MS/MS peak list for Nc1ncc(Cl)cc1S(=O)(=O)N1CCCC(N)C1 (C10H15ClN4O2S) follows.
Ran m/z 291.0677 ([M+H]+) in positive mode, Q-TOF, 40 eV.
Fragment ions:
127.0065; 999
84.0814; 358 = C5H10N+
99.9955; 136
190.9688; 129 = C5H4ClN2O2S+
92.0373; 72 = C5H4N2+
82.0655; 69 = C5H8N+
143.0017; 63
139.0067; 53
219.9950; 50 = C6H7ClN3O2S+
202.9686; 48 = C6H4ClN2O2S+
111.9953; 31 = C5H3ClN+
83.0733; 29 = C5H9N+
Ion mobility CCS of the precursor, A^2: 165.5
